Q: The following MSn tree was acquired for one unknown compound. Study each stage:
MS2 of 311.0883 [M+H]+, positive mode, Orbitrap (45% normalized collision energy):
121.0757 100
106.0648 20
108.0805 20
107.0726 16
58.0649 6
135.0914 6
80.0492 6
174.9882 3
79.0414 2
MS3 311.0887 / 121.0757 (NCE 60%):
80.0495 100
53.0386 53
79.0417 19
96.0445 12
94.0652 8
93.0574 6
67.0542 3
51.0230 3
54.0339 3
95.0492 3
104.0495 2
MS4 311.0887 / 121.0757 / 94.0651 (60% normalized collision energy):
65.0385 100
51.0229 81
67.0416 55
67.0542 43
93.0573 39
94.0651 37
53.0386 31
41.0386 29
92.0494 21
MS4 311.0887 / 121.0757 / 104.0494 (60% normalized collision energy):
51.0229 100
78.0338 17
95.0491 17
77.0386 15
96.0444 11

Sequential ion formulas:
C14H19N2O2S2+, minus C7H10O2S2 gives C7H9N2+, minus CHN gives C6H8N+
C14H19N2O2S2+, minus C7H10O2S2 gives C7H9N2+, minus H3N gives C7H6N+
Which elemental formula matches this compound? C14H18N2O2S2. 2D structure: Cc1cc(S(=O)(=O)N(C)C(C)c2cccnc2)sc1C.
